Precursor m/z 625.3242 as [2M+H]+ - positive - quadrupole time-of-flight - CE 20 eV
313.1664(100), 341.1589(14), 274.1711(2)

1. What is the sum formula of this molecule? C17H20N4O2
2. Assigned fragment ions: 313.1664 C17H21N4O2+
